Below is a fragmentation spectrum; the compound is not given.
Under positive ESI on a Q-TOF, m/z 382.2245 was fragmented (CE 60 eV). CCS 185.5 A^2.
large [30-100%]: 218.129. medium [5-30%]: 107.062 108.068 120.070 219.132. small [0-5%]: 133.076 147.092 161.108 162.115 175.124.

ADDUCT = [M+H]+
NEUTRAL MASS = 381.2165
PRECURSOR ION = C21H28N5O2+
FRAGMENTS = 218.129 C12H16N3O+; 120.070 C7H8N2+; 108.068 C6H8N2+
FORMULA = C21H27N5O2
RDBE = 11
GROUPS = aniline nitrogen; urea; pyridine; piperidine; pyrrolidine
SMILES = O=C(NCC1CCN(c2ccncc2)CC1)N1CCC(Oc2cccnc2)C1
NAME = 3-(pyridin-3-yloxy)-N-{[1-(pyridin-4-yl)piperidin-4-yl]methyl}pyrrolidine-1-carboxamide
